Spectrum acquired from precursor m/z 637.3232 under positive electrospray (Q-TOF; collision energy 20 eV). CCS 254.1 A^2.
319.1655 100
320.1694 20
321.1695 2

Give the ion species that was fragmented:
[2M+H]+
Computed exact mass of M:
318.1580
Formula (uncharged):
C17H22N2O4
Which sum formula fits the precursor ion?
C34H45N4O8+
